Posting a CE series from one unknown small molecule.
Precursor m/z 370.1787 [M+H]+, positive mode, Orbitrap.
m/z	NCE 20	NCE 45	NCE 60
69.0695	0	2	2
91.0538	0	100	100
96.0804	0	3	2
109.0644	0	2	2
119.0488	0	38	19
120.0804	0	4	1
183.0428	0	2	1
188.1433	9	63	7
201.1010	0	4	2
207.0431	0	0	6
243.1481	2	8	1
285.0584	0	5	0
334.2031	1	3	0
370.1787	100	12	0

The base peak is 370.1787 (C20H25ClN5+) when the collision energy is low and 91.0538 (C7H7+) when it is high.
Which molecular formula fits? C20H24ClN5
Name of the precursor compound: N-((3S,4S)-1-benzyl-4-methylpiperidin-3-yl)-2-chloro-N-methyl-7H-pyrrolo[2,3-d]pyrimidin-4-amine
Proposed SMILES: CC1CCN(Cc2ccccc2)CC1N(C)c1nc(Cl)nc2[nH]ccc12
